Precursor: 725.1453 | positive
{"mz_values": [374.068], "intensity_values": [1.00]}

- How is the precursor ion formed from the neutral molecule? [2M+Na]+
- How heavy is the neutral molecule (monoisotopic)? 351.0786
- Give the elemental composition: C16H15ClFN3O3
- Instrument: Bruker timsTOF Pro 2
- Energy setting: stepped 20/40/60 eV
- CCS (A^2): 268.1
